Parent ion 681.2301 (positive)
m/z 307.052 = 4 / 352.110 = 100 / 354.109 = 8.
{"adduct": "[2M+Na]+", "formula": "C17H19N3O2S", "instrument": "Bruker timsTOF Pro 2", "collision_energy": "40 eV", "ccs": "273.5"}
